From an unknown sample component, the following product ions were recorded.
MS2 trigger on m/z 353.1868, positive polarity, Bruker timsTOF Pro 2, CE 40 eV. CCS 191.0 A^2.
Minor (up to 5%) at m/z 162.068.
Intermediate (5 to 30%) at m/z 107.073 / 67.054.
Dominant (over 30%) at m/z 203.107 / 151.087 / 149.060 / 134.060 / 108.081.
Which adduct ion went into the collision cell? [M+H]+
Exact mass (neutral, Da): 352.1787
Any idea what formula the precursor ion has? C21H25N2O3+
Annotate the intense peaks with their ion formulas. 203.107 C13H15O2+, 162.068 C10H10O2+, 151.087 C8H11N2O+, 149.060 C9H9O2+, 134.060 C8H8NO+, 108.081 C7H10N+, 107.073 C7H9N+, 67.054 C5H7+
Formula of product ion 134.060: C8H8NO+
Seeing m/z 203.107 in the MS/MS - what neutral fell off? C8H10N2O
Composition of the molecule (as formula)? C21H24N2O3
Degree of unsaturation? 11
Inferred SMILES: Cc1cnccc1CC(=O)NC1(c2ccc3c(c2)OCCO3)CCCC1
